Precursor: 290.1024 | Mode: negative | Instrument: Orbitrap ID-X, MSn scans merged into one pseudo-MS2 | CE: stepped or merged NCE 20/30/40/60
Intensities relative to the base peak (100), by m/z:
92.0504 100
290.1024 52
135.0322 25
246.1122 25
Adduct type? [M-H]-. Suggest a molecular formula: C15H17NO5. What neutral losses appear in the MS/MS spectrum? CO2 (carbon dioxide) to 246.1122. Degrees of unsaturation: 8. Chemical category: Benzoic acids and derivatives. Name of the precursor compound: Obscurolide A1. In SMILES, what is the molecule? C(C)(O)C=CC1OC(=O)CC1Nc1ccc(C(=O)O)cc1.
